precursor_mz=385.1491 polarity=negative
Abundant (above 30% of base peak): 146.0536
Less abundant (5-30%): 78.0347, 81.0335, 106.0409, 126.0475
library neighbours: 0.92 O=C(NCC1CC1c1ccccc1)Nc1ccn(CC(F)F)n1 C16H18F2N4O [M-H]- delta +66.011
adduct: [M+HCOO]-
candidate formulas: C16H19F3N4O (-0.6 ppm), C8H21ClF4N8 (-1.4 ppm), C15H23F3O5 (+3.3 ppm), C21H24O2S (+3.5 ppm), C18H28O2S2 (-6.4 ppm); 52 CHNOPSFCl formulas within 10 ppm
formula: C16H19F3N4O
precursor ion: C17H20F3N4O3-
fragments: 146.0536 C5H6F2N3-; 126.0475 C5H5FN3-; 106.0409 C5H4N3-
smiles: Cc1cc(F)ccc1CC(C)NC(=O)Nc1ccn(CC(F)F)n1
instrument: Bruker timsTOF Pro 2
collision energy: 40 eV
ccs: 193.7
